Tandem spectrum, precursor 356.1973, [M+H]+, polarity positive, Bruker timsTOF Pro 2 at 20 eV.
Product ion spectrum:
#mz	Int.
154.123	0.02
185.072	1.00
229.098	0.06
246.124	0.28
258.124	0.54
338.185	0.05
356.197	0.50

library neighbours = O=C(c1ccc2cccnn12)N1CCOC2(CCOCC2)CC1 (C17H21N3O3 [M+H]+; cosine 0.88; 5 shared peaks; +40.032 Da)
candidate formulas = C20H25N3O3 (+1.2 ppm), C13H22FN9O2 (+5.6 ppm), C13H30FN5OS2 (+6.9 ppm); 43 CHNOPSFCl formulas within 10 ppm
formula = C20H25N3O3
groups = amide, benzene ring, pyrazole
name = 10-[3-methyl-4-(1H-pyrazol-1-yl)benzoyl]-3,7-dioxa-10-azaspiro[5.6]dodecane
smiles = Cc1cc(C(=O)N2CCOC3(CCOCC3)CC2)ccc1-n1cccn1
